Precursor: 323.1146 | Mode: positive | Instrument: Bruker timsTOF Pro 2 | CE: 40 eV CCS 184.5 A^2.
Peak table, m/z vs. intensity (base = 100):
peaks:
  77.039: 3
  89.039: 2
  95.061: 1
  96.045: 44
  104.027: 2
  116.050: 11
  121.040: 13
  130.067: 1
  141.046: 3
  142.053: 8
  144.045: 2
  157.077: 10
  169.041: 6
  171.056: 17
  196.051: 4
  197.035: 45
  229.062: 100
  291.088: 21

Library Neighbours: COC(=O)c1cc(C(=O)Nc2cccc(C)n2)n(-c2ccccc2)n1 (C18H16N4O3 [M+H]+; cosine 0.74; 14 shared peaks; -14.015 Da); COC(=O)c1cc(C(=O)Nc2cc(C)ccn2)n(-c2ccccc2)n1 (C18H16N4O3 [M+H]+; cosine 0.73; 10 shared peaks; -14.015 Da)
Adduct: [M+H]+
Candidate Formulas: C17H14N4O3 (+2.3 ppm), C10H19FN6OS2 (+8.5 ppm), C12H12F2N8O (-9.0 ppm), C15H13F3N4O (+9.9 ppm); 62 CHNOPSFCl formulas within 10 ppm
Formula: C17H14N4O3
Rdbe: 13
Smiles: c1(C(=O)Nc2ccncc2)cc(C(=O)OC)nn1-c1ccccc1
